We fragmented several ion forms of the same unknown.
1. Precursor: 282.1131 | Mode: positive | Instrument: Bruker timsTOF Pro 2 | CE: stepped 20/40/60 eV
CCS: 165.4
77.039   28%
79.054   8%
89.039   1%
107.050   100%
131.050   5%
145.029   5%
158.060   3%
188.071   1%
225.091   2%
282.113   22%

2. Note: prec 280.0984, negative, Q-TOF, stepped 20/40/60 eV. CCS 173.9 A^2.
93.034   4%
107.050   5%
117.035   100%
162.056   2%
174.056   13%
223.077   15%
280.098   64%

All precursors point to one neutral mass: 281.1058 from 282.1131 as [M+H]+; 281.1057 from 280.0984 as [M-H]-.
FORMULA	C17H15NO3
FRAGMENTS	from the [M+H]+ precursor, 145.029 C9H5O2+, 131.050 C9H7O+, 107.050 C7H7O+, 79.054 C6H7+, 77.039 C6H5+
SMILES	c1cccc2oc(C(=O)N(C)Cc3cccc(O)c3)cc12
